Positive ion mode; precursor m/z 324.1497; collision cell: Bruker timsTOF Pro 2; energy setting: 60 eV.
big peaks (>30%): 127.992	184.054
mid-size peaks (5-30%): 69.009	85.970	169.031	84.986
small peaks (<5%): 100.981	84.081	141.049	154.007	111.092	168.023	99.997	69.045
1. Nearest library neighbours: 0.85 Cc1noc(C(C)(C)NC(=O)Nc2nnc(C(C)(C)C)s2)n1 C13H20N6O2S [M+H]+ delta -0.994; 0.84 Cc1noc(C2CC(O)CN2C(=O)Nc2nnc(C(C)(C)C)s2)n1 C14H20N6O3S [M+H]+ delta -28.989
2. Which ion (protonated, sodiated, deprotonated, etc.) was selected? [M+H]+
3. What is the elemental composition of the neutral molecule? C14H21N5O2S
4. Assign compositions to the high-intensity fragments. 184.054 C7H10N3OS+; 127.992 C3H2N3OS+; 84.986 C2HN2S+; 84.081 C5H10N+; 69.009 C2HN2O+
5. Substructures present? lactam; urea
6. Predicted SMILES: CC(C)(C)c1nnc(NC(=O)N2CC(=O)N(CC3CC3)C2)s1
